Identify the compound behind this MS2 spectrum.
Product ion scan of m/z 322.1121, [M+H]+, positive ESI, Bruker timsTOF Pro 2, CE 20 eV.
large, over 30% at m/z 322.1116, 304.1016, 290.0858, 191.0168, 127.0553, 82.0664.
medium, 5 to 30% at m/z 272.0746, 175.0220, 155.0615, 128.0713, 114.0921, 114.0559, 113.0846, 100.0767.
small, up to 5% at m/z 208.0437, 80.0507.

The [M+H]+ assignment implies a neutral mass of 322.1121 - 1.0073 = 321.1048 Da.
Accurate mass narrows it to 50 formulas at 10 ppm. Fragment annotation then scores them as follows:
C15H17FN3O2P +1.8 ppm, 96%
C9H19N7O2S2 +2.1 ppm, 96%
C14H13F2N5O2 +3.4 ppm, 90%
C16H19NO4S +4.2 ppm, 100%
Fragment-based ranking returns C16H19NO4S; error = +4.2 ppm, RDBE = 8.
Consistent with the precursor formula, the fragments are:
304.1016 C16H18NO3S+, loss of water (H2O)
290.0858 C15H16NO3S+, loss of methanol (CH4O)
191.0168 C10H7O2S+, loss of C6H13NO2
127.0553 C10H7+, loss of C6H13NO4S
82.0664 C5H8N+, loss of C11H12O4S
Interpreted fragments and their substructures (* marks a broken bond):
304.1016 *CC1CC(OC)CN1S(=O)(=O)c1ccc2ccccc2c1
191.0168 *S(=O)(=O)c1ccc2ccccc2c1
127.0553 *c1ccc2ccccc2c1
With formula C16H19NO4S, the structure that explains the spectrum is COC1CC(CO)N(S(=O)(=O)c2ccc3ccccc3c2)C1.
